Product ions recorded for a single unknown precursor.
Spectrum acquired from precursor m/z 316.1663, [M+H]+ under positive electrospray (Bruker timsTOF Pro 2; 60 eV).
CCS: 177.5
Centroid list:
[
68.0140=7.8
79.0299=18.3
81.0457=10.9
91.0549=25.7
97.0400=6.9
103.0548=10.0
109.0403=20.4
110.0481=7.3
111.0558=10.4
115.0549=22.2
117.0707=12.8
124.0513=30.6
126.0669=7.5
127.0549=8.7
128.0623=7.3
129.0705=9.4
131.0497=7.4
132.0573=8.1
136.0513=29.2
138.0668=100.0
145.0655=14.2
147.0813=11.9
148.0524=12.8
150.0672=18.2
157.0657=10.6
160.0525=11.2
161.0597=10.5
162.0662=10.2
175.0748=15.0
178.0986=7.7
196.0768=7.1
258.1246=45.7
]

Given [M+H]+, one obtains M = 316.1663 - 1.0073 = 315.1590 Da.
Candidates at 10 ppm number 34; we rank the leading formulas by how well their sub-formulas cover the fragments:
C17H21N3O3 +2.3 ppm, 100%
C10H18FN9O2 +7.2 ppm, 98%
C11H22N7O2P +5.6 ppm, 96%
C10H21N9OS +0.1 ppm, 92%
C17H21N3O3 accounts for the largest share of fragment intensity and is selected (+2.3 ppm, RDBE 9).
So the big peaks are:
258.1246 C14H16N3O2+, loss of C3H6O
138.0668 C6H8N3O+, loss of C11H14O2
136.0513 C6H6N3O+, loss of C11H16O2
124.0513 C5H6N3O+, loss of C12H16O2
115.0549 C9H7+, loss of C8H15N3O3
109.0403 C5H5N2O+, loss of C12H17NO2
91.0549 C7H7+, loss of C10H15N3O3; benzyl/tropylium
Observed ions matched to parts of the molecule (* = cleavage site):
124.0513 *N(*)c1cc(OC)ncn1
109.0403 *c1cc(OC)ncn1
Answer: C17H21N3O3, c1ccc(OC)c(OC)c1C1CCN(c2cc(OC)ncn2)C1
